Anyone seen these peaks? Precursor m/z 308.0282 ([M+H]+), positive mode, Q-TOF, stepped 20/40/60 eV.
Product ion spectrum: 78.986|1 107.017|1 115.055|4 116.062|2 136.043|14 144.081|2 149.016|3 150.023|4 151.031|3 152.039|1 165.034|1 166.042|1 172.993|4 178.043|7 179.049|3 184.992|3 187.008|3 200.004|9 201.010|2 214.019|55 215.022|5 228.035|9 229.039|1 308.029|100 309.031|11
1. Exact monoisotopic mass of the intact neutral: 307.0201
2. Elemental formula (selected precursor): C12H16Cl2NO2S+
3. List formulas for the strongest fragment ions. 214.019 C10H10Cl2N+, 200.004 C9H8Cl2N+, 136.043 C4H10NO2S+
4. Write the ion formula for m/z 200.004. C9H8Cl2N+
5. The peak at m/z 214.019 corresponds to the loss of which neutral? C2H6O2S
6. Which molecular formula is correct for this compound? C12H15Cl2NO2S
7. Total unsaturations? 5
8. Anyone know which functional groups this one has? tertiary amine, benzene ring, aryl chloride
9. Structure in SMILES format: CS(=O)(=O)CCN1CCc2cc(Cl)cc(Cl)c2C1
10. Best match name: 6,8-dichloro-2-(2-methanesulfonylethyl)-1,2,3,4-tetrahydroisoquinoline
